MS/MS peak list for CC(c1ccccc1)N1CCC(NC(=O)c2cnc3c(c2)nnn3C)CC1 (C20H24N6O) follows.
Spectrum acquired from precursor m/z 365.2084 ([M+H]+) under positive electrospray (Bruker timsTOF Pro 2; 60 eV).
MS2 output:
77.039 169
79.055 158
84.081 26
103.055 197
105.070 999
133.041 187
178.073 27
Ion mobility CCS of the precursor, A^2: 193.8
